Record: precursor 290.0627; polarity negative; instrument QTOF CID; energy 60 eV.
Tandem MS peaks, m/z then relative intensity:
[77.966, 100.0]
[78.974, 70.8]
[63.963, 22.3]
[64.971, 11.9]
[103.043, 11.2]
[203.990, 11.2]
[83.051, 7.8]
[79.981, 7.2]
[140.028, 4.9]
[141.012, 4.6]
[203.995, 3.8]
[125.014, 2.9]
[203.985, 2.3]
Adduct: [M-H]-. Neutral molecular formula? C12H18ClNO3S. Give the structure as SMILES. CCC(CCO)NS(=O)(=O)c1cccc(Cl)c1C.
